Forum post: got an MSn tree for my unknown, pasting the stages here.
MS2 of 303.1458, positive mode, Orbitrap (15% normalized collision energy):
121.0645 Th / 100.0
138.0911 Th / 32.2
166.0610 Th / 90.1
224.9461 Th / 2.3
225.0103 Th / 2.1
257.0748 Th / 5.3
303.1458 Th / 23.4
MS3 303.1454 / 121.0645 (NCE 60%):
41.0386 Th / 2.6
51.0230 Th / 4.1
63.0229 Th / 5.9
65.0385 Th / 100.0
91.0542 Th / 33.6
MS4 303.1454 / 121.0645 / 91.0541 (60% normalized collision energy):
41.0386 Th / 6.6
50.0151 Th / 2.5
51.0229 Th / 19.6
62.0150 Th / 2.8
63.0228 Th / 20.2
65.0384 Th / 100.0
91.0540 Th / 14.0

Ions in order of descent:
C15H19N4O3+, minus C7H10N4O2 gives C8H9O+, minus CH2O gives C7H7+
1. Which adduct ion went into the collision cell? [M+H]+
2. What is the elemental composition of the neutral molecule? C15H18N4O3
3. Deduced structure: COc1ccccc1CNC(=O)Cn1c(N)nc(C)cc1=O
4. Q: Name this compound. 2-(2-AMINO-4-METHYL-6-OXO-1,6-DIHYDROPYRIMIDIN-1-YL)-N-[(2-METHOXYPHENYL)METHYL]ACETAMIDE
